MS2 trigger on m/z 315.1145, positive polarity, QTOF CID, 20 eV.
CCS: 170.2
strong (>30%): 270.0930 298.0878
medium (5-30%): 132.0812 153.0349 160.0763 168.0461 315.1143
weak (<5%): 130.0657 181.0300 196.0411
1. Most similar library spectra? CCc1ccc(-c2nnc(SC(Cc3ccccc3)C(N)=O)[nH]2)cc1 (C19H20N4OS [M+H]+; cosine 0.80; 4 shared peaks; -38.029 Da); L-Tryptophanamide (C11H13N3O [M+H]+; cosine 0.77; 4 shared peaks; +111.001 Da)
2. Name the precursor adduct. [M+H]+
3. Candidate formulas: C17H15FN2O3 (+1.8 ppm), C8H20FN6O2PS (-5.7 ppm), C12H24ClO5P (+7.1 ppm), C11H20ClFN2O5 (+8.7 ppm); 53 CHNOPSFCl formulas within 10 ppm
4. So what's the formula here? C17H15FN2O3
5. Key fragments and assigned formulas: 298.0878 C17H13FNO3+, 270.0930 C16H13FNO2+, 168.0461 C8H7FNO2+, 153.0349 C8H6FO2+, 132.0812 C9H10N+
6. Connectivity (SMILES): Fc1cccc(OCC(=O)N2CCc3ccccc32)c1C(N)=O
7. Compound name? 2-[2-(2,3-dihydro-1H-indol-1-yl)-2-oxoethoxy]-6-fluorobenzamide
